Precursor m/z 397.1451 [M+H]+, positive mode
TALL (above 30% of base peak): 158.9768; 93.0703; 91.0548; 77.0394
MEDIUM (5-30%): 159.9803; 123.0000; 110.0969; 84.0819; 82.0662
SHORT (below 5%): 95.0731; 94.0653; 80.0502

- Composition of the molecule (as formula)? C20H26Cl2N2O2
- Functional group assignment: amide; primary amine; benzene ring; piperidine; aryl chloride
- Structural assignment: NC1(C(=O)N2CCC(OCc3ccc(Cl)c(Cl)c3)CC2)CC2(CCC2)C1
- Common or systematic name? 2-{4-[(3,4-dichlorophenyl)methoxy]piperidine-1-carbonyl}spiro[3.3]heptan-2-amine
- Instrument: Bruker timsTOF Pro 2
- Which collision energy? 60 eV
- CCS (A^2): 188.6
